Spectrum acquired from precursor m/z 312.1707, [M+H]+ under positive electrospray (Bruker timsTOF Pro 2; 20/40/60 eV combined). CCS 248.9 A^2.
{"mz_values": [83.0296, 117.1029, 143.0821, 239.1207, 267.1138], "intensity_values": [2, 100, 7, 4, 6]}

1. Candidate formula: C15H22FN3O3
2. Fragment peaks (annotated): 267.1138 C13H16FN2O3+; 143.0821 C6H11N2O2+; 117.1029 C5H13N2O+
3. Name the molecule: N-ethyl-2-({[1-(4-fluorophenoxy)propan-2-yl]carbamoyl}amino)propanamide
4. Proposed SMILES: C(Oc1ccc(F)cc1)C(C)NC(=O)NC(C)C(=O)NCC
